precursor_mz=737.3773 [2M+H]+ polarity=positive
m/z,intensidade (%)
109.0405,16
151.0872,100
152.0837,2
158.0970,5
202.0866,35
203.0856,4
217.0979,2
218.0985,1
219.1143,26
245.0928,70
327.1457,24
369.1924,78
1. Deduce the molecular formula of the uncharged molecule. C20H24N4O3
2. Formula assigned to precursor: C40H49N8O6+
3. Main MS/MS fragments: 369.1924 C20H25N4O3+; 245.0928 C13H13N2O3+; 151.0872 C8H11N2O+
4. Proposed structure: Cc1c(C(=O)N2CCc3c(cccc3N3CCOC3=O)C2)cnn1C(C)C
5. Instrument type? Bruker timsTOF Pro 2
6. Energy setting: 60 eV
7. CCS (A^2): 265.6
